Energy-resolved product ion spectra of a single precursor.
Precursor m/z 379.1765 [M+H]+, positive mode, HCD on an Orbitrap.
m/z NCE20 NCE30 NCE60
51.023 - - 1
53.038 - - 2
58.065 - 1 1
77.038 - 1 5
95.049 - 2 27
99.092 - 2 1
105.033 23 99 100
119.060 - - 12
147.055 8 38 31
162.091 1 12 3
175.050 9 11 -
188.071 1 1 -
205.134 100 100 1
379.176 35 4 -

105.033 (C7H5O+) becomes the base peak at high energy, while 205.134 (C12H17N2O+) holds that role at low energy.
fragments: 205.134 C12H17N2O+; 175.050 C9H7N2O2+; 162.091 C10H12NO+; 147.055 C8H7N2O+; 119.060 C7H7N2+; 105.033 C7H5O+; 95.049 C6H7O+
formula: C21H22N4O3
smiles: O=C(Cn1c(=O)[nH]c2ccccc21)N1CCCN(C(=O)c2ccccc2)CC1
